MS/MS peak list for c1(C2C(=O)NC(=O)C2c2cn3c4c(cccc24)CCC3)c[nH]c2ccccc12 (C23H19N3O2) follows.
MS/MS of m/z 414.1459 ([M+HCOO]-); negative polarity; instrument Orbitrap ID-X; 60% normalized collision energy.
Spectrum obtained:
strong (>30%): 297.1384 [C21H17N2-] 116.0501 [C8H6N-] 41.9981 [CNO-]
medium (5-30%): 326.0724 325.1337 [C22H17N2O-] 269.1073 [C19H13N2-] 155.0369 [C10H5NO-] 44.9978
